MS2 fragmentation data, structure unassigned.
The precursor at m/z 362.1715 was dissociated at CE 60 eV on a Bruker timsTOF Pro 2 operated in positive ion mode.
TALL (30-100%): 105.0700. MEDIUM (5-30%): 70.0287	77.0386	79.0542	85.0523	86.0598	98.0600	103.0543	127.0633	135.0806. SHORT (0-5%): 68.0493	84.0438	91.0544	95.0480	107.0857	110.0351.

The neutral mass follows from [M+H]+ as 362.1715 - 1.0073 = 361.1642 Da.
Of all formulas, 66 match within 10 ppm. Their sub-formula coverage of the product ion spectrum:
C11H23N9O3S -0.6 ppm, 99%
C18H23N3O5 +1.3 ppm, 99%
C15H24FN3O6 -1.9 ppm, 99%
Coverage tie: C18H23N3O5 and C11H23N9O3S. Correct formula C18H23N3O5, mass error +1.3 ppm, RDBE 9.
Breaking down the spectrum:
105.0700 C8H9+, loss of C10H15N3O5
103.0543 C8H7+, loss of C10H17N3O5
98.0600 C5H8NO+, loss of C13H16N2O4
86.0598 C4H8NO+, loss of C14H16N2O4
79.0542 C6H7+, loss of C12H17N3O5
77.0386 C6H5+, loss of C12H19N3O5; phenyl
70.0287 C3H4NO+, loss of C15H20N2O4
Fragments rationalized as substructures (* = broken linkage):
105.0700 *c1c(C)cccc1C
103.0543 *c1c(C)cccc1C
86.0598 *C1COCCN1*
The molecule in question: 2-(2,6-dimethylphenoxy)-1-{3-[5-(methoxymethyl)-1,2,4-oxadiazol-3-yl]morpholin-4-yl}ethan-1-one (C18H23N3O5), SMILES COCc1nc(C2COCCN2C(=O)COc2c(C)cccc2C)no1.
